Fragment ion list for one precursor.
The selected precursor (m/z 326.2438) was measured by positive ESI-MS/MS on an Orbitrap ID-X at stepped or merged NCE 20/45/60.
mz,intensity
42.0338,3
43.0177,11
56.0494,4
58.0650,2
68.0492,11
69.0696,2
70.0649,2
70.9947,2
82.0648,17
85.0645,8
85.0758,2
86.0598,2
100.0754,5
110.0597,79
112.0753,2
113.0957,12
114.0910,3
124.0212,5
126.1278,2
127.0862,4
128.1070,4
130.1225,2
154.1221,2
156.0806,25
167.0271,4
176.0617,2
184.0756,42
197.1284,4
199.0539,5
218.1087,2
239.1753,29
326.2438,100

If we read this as [M+H]+, the neutral should be 326.2438 - 1.0073 = 325.2365 Da.
Formula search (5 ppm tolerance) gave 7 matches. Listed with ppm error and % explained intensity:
C17H31N3O3 -0.1 ppm, 71%
C10H31N9OS -2.2 ppm, 33%
C11H32N7O2P +3.1 ppm, 31%
On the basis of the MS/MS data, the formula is C17H31N3O3 (-0.1 ppm; 4 rings and double bonds).
Consistent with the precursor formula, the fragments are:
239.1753 C13H23N2O2+, loss of morpholine (C4H9NO)
113.0957 C7H13O+, loss of C10H19N3O2
110.0597 C6H8NO+, loss of C11H24N2O2
85.0645 C5H9O+, loss of C12H23N3O2
82.0648 C5H8N+, loss of C12H24N2O3
68.0492 C4H6N+, loss of C13H26N2O3
43.0177 C2H3O+, loss of C15H29N3O2
Substructures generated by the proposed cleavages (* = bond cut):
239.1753 *CCN1CC(NC(C)C2(C)CCCO2)CC1=O
113.0957 *C(C)C1(C)CCCO1
110.0597 *CCN1CC(*)CC1=O
85.0645 *C1(C)CCCO1
Match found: C17H31N3O3 / CC(NC1CC(=O)N(CCN2CCOCC2)C1)C1(C)CCCO1
